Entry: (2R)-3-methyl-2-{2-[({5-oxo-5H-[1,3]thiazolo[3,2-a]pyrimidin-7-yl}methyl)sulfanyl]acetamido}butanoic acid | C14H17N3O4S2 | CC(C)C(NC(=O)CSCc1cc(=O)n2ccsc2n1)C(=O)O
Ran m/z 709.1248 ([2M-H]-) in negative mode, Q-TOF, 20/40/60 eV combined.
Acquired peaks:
Big peaks [>30%]:
354.0591 [C14H16N3O4S2-]
Mid-size peaks [5-30%]:
116.0712 [C5H10NO2-]; 144.0487 [C6H10NOS-]; 158.0822 [C7H12NO3-]; 165.0128 [C7H5N2OS-]; 205.0077; 276.0812; 320.0710
Ion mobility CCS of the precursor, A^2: 242.7
